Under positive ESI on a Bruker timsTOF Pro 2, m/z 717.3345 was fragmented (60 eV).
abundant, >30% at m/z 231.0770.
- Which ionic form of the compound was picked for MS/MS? [2M+H]+
- Give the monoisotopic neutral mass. 358.1641
- Suggest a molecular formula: C18H22N4O4
- Translate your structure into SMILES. CCc1nc(COc2ccc(C(=O)N3CCNC(=O)CC3C)cc2)no1
